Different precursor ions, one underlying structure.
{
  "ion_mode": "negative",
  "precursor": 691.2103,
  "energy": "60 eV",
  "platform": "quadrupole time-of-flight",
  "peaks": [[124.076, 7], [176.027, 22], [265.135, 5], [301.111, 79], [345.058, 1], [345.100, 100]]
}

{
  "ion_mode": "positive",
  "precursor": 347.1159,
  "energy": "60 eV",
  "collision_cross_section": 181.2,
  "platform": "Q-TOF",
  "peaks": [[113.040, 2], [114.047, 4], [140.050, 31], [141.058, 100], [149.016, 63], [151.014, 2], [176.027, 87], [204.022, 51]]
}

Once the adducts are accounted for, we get 346.1088 from 691.2103 as [2M-H]-, 346.1086 from 347.1159 as [M+H]+.
1. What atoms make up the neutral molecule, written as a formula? C18H19ClN2O3
2. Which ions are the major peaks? from the [2M-H]- precursor, 345.100 C18H18ClN2O3-, 301.111 C17H18ClN2O-, 265.135 C17H17N2O-, 176.027 C10H7ClN-, 124.076 C7H10NO-
3. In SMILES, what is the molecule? Cc1ccc2cc(Cl)cc(C(=O)N3CCC(CC(=O)O)CC3)c2n1
